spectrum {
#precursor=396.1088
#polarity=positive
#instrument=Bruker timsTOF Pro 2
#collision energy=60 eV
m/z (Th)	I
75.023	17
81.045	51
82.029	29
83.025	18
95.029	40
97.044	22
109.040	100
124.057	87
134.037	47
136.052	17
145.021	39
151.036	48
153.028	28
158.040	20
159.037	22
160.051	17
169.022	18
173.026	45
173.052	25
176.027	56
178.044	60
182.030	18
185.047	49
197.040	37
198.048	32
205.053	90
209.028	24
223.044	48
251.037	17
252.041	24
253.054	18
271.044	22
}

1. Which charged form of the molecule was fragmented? [M+H]+
2. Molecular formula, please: C17H13F4N5O2
3. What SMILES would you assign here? COc1ccc(-n2ncc(C(=O)N(C)c3ccc(F)cc3)c2C(F)(F)F)nn1
